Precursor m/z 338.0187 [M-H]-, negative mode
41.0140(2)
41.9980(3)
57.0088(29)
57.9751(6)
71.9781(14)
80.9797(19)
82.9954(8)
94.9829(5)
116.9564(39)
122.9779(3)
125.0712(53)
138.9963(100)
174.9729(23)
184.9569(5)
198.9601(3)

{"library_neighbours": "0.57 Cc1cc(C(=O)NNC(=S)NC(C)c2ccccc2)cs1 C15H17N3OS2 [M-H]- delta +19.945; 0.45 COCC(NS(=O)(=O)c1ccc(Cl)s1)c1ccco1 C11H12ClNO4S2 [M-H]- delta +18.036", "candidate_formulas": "C10H12F2N3O4PS (+1.6 ppm), C9H14ClF4N3S2 (+1.8 ppm), C14H14ClN3OS2 (-2.1 ppm), C6H16Cl2FN7S2 (-2.9 ppm); 58 CHNOPSFCl formulas within 5 ppm", "formula": "C14H14ClN3OS2", "fragments": "174.9729 C5H4ClN2OS-, 116.9564 C4H2ClS-, 80.9797 C4HS-, 71.9781 CN2S-, 57.0088 CHN2O-", "diagnostic_ions": "41.9980 = cyanate", "smiles": "CC(NC(=S)NNC(=O)c1ccc(Cl)s1)c1ccccc1", "instrument": "Orbitrap ID-X", "collision_energy": "NCE 60"}
